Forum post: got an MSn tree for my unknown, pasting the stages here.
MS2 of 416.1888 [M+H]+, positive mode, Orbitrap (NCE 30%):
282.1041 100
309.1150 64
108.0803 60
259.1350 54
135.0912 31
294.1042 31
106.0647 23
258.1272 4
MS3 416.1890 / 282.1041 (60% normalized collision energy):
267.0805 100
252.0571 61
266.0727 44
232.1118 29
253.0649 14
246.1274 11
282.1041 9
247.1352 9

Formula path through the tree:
C26H27ClN3+, minus C8H10N2 gives C18H17ClN+
Question: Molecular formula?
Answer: C26H26ClN3
Question: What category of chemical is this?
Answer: Organoheterocyclic compounds / Benzocycloheptapyridines
Question: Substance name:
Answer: Rupatadine
Question: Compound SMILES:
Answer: Cc1cncc(CN2CCC(=C3c4ccc(Cl)cc4CCc4cccnc43)CC2)c1
